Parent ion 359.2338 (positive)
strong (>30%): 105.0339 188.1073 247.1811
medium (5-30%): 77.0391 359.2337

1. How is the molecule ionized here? [M+H]+
2. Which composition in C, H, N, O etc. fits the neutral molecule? C21H30N2O3
3. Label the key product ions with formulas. 247.1811 C15H23N2O+, 188.1073 C12H14NO+, 105.0339 C7H5O+
4. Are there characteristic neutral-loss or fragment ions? 105.0339 = benzoyl, 77.0391 = phenyl
5. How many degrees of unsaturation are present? 8
6. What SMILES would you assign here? CCCN(C(=O)C1CCOC1C)C1CCN(C(=O)c2ccccc2)CC1
7. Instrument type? Bruker timsTOF Pro 2
8. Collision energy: stepped 20/40/60 eV
9. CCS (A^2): 190.9
